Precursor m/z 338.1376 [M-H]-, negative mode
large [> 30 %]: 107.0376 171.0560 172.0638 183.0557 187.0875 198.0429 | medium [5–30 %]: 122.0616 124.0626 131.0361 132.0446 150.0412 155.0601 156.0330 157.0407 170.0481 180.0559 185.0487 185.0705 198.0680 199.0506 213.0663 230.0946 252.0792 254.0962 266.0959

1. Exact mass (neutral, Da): 339.1444
2. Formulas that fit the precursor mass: C10H23Cl2N9 (-1.4 ppm), C16H17N7O2 (+1.5 ppm), C12H25N3O6S (-4.5 ppm), C8H21F4N7OS (-4.6 ppm); 50 CHNOPSFCl formulas within 10 ppm
3. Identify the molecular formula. C16H17N7O2
4. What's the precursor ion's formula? C16H16N7O2-
5. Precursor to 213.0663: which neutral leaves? C4H7N5
6. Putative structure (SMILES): COc1ccccc1-n1ncc(C(=O)NC2(c3nnn[nH]3)CC2)c1C
7. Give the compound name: 1-(2-methoxyphenyl)-5-methyl-N-[1-(1H-1,2,3,4-tetrazol-5-yl)cyclopropyl]-1H-pyrazole-4-carboxamide
8. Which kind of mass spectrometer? Bruker timsTOF Pro 2
9. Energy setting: 40 eV
10. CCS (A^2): 187.1
